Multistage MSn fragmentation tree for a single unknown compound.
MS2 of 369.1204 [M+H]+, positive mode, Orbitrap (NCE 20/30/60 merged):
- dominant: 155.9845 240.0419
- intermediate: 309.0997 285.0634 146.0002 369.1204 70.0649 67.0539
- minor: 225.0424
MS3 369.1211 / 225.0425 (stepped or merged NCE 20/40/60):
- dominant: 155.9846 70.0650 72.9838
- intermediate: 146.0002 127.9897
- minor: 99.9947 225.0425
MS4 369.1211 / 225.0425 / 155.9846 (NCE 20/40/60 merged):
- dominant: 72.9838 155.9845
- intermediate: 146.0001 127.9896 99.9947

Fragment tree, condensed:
C17H22ClN2O5+, minus C7H12O3 gives C10H10ClN2O2+, minus C4H7N gives C6H3ClNO2+
FORMULA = C17H21ClN2O5
SMILES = COC(=O)C1CCCN1C(=O)c1cnc(OC2CCOCC2)c(Cl)c1
